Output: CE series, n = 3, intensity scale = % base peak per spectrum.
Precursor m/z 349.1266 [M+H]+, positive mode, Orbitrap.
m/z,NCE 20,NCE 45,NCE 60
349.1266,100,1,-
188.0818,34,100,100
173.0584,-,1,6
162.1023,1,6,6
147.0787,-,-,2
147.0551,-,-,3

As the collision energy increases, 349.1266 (C17H16F3N4O+) gives way to 188.0818 (C10H10N3O+) as the dominant ion.
Q: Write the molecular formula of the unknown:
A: C17H15F3N4O
Q: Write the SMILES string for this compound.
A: Cc1nc2cc(NC(=O)Nc3cccc(C(F)(F)F)c3)ccc2n1C
